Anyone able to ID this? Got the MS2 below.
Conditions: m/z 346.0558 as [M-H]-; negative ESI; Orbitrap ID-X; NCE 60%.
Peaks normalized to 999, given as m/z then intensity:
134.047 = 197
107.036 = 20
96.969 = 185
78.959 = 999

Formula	C10H14N5O7P
Rdbe	7
Groups	alcohol; phosphate; imidazole; pyrimidine
Name	5'-adenylic acid
Smiles	Nc1ncnc2c1ncn2C1OC(COP(=O)(O)O)C(O)C1O
